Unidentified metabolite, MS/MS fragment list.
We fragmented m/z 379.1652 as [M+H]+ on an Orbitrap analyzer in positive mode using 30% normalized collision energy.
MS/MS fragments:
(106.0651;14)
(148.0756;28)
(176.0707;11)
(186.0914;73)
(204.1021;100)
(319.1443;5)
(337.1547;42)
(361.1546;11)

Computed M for [M+H]+: 379.1652 - 1.0073 = 378.1579
Candidates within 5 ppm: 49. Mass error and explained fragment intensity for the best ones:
C22H22N2O4 -0.1 ppm, 100%
C15H22N8O2S -1.9 ppm, 100%
C17H23ClN6O2 +2.2 ppm, 100%
Fragment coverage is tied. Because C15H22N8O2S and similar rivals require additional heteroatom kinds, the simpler C22H22N2O4 is chosen (-0.1 ppm; RDBE 13).
Fragment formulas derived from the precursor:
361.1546 C22H21N2O3+, loss of water (H2O)
337.1547 C20H21N2O3+, loss of ketene (C2H2O)
319.1443 C20H19N2O2+, loss of C2H4O2
204.1021 C12H14NO2+, loss of C10H9NO2
186.0914 C12H12NO+, loss of C10H11NO3
176.0707 C10H10NO2+, loss of C12H13NO2
148.0756 C9H10NO+, loss of C13H13NO3
106.0651 C7H8N+, loss of C15H15NO4
All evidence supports C22H22N2O4 with the connectivity C(C)(=O)Nc1ccc(CC(=O)N2CCCC3(C2)OC(=O)c2ccccc23)cc1.
